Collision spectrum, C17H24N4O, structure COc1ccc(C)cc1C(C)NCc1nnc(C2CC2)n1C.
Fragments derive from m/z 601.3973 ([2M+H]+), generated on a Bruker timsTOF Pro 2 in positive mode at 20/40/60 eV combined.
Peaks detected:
BEGIN PEAKS
124.0877 ... 6 "C6H10N3+"
136.0859 ... 11 "C7H10N3+"
149.0966 ... 53 "C10H13O+"
153.1145 ... 100 "C7H13N4+"
301.2037 ... 76 "C17H25N4O+"
END PEAKS
